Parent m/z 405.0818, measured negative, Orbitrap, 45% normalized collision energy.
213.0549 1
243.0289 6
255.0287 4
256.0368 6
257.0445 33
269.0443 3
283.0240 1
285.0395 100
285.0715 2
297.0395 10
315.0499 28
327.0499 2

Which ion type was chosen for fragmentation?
[M-H]-
What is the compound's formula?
C19H18O10
What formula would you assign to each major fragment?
315.0499 C16H11O7-, 297.0395 C16H9O6-, 285.0395 C15H9O6-, 257.0445 C14H9O5-, 256.0368 C14H8O5-
Class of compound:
Benzopyrans
Natural-product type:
Shikimates and Phenylpropanoids > Xanthones > Plant xanthones
Proposed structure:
O=c1c2cc(O)ccc2oc2cc(O)c(C3OC(CO)C(O)C(O)C3O)c(O)c12
Compound:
Neolancerin
List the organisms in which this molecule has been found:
Hypericum sampsonii
